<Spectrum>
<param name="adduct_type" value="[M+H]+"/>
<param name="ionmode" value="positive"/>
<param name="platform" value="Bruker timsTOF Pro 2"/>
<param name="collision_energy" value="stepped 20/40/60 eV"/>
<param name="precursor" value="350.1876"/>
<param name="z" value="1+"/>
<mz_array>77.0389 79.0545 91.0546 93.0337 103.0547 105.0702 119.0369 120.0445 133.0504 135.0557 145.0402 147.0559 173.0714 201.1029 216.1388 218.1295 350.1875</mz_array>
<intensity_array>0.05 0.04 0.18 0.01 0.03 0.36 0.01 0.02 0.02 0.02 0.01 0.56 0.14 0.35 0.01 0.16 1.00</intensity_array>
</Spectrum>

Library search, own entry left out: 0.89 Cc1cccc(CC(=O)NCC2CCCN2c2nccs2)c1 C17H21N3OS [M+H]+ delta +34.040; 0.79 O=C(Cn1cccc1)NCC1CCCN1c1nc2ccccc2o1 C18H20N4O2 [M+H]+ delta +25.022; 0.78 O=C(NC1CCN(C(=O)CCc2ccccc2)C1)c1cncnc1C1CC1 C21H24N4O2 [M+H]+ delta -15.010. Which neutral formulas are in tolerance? C21H23N3O2 (+3.7 ppm), C18H27ClF3N (+5.5 ppm), C18H24F5N (-7.4 ppm), C16H23F4N3O (+7.4 ppm); 38 CHNOPSFCl formulas within 10 ppm. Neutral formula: C21H23N3O2. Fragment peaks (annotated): 218.1295 C12H16N3O+; 201.1029 C12H13N2O+; 147.0559 C8H7N2O+; 105.0702 C8H9+; 91.0546 C7H7+. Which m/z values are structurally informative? 91.0546 = benzyl/tropylium; 77.0389 = phenyl. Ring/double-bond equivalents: 12. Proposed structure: O=C(CCc1ccccc1)NC1CCN(c2nc3ccccc3o2)CC1.
